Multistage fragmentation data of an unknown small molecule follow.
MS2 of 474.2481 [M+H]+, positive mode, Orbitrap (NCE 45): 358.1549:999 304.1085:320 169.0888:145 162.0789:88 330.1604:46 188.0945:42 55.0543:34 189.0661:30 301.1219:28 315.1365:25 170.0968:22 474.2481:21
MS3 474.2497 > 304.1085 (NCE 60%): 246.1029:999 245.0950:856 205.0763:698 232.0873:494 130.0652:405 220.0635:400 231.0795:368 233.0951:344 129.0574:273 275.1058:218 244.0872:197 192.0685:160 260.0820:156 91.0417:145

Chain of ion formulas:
C27H32N5O3+ -(C9H18N2O)-> C18H14N3O2+
Formula	C27H31N5O3
Smiles	COc1cc(C(=O)N2CCC(O)C(N)C2)cc2nc(-c3cc4ccccc4n3CC3CC3)n(C)c12
